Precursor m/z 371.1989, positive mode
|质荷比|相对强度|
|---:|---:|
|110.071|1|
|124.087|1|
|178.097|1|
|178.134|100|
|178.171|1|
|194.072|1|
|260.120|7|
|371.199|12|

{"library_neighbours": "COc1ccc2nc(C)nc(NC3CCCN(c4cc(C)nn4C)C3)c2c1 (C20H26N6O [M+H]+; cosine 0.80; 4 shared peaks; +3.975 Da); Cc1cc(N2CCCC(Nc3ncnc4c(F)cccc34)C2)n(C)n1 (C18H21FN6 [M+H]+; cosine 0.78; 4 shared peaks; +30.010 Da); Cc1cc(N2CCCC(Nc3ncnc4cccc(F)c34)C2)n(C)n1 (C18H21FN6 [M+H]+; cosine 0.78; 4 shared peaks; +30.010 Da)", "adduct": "[M+H]+", "neutral_mass": "370.1917", "candidate_formulas": "C19H23FN6O (-0.3 ppm), C20H31ClO4 (+1.4 ppm), C18H27F5O2 (-4.0 ppm), C14H26N8O2S (+4.5 ppm); 32 CHNOPSFCl formulas within 5 ppm", "formula": "C19H23FN6O", "name": "N-[1-(1,3-dimethyl-1H-pyrazol-5-yl)piperidin-3-yl]-8-fluoro-7-methoxyquinazolin-4-amine", "smiles": "COc1ccc2c(NC3CCCN(c4cc(C)nn4C)C3)ncnc2c1F", "instrument": "Orbitrap ID-X", "collision_energy": "NCE 30"}
